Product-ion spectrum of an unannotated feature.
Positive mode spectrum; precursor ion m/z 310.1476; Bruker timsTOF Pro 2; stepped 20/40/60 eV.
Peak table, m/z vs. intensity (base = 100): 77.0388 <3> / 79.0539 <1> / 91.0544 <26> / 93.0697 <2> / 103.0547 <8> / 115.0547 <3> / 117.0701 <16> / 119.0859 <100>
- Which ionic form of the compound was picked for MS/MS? [M+H]+
- Parent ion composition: C16H24NO3S+
- Identify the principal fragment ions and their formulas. 119.0859 C9H11+; 117.0701 C9H9+; 115.0547 C9H7+; 103.0547 C8H7+; 91.0544 C7H7+
- What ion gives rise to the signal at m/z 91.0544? C7H7+
- Formula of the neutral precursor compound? C16H23NO3S
- Inferred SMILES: C(C)c1ccccc1CNC(=O)CS(=O)(=O)C1CCCC1
